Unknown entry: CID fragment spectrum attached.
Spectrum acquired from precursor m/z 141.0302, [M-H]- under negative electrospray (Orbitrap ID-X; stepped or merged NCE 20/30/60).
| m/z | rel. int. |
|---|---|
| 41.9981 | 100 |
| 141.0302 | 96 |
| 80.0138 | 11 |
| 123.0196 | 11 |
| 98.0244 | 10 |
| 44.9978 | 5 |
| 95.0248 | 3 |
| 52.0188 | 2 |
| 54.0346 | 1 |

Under [M-H]-, neutral M equals 141.0302 + 1.0073 = 142.0375 Da.
2 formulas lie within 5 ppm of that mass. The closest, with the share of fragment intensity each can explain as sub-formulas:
C3H8F2N2S -1.1 ppm, 1%
C5H6N2O3 -2.6 ppm, 100%
Annotation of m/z 41.9981 as CNO- requires C5H6N2O3; C3H8F2N2S cannot supply it.
Final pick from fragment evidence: C5H6N2O3, at -2.6 ppm, RDBE 4.
Key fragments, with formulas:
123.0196 C5H3N2O2-, loss of water (H2O)
41.9981 CNO-, loss of C4H5NO2; cyanate
Product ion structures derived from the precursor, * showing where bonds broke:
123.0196 *Cc1c[nH]c(=O)[nH]c1=O
Can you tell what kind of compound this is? Organoheterocyclic compounds > Diazines > Pyrimidines and pyrimidine derivatives
Structure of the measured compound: 5-Hydroxymethyluracil, C5H6N2O3, O=c1[nH]cc(CO)c(=O)[nH]1.
